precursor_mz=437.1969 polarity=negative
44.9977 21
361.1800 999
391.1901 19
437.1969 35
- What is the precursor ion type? [M+HCOO]-
- Formula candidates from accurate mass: C12H31Cl2FN8O (+1.3 ppm), C22H29FO5 (-3.1 ppm), C26H29FS (+3.3 ppm), C15H30Cl2N8 (+4.2 ppm); 40 CHNOPSFCl formulas within 5 ppm
- Top-ranked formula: C22H29FO5
- Translate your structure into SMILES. CC1CC2C3CCC4=CC(=O)C=CC4(C)C3(F)C(O)CC2(C)C1(O)C(=O)CO
- Instrument: Orbitrap ID-X
- Which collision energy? 20% (normalized)
